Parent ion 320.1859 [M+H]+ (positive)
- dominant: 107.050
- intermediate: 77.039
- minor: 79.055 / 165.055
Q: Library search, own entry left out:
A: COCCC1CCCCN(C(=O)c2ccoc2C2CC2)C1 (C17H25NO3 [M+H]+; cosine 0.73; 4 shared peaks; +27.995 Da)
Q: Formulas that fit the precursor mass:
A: C18H25NO4 (+0.8 ppm), C8H23F2N7O4 (+2.1 ppm), C12H26N5O3P (+4.1 ppm), C19H26FNS (+5.1 ppm), C8H24ClF2N9 (-7.8 ppm); 20 CHNOPSFCl formulas within 10 ppm
Q: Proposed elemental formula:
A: C18H25NO4
Q: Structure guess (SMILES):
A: CN(Cc1ccc(OCC(=O)O)cc1)C(=O)C1CCCCCC1
Q: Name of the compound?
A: 2-{4-[(1-cycloheptyl-N-methylformamido)methyl]phenoxy}acetic acid
Q: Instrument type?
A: Bruker timsTOF Pro 2
Q: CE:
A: 60 eV
Q: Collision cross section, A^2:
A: 181.2
